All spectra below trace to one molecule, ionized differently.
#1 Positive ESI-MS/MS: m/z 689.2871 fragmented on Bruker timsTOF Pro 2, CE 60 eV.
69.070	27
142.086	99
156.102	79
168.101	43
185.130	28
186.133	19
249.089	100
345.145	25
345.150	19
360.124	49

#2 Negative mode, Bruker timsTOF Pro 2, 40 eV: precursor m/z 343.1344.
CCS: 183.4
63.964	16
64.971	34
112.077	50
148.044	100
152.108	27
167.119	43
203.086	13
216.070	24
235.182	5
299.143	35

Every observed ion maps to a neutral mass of 344.1399 from 689.2871 as [2M+H]+; 344.1417 from 343.1344 as [M-H]-.
Question: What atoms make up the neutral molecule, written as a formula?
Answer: C15H24N2O5S
Question: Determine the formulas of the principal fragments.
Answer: from the [2M+H]+ precursor, 249.089 C9H17N2O4S+; 69.070 C5H9+
Question: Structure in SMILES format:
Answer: C1CCCC1C(=O)N1CC(S(=O)(=O)N2CC(C)C(C(=O)O)C2)C1
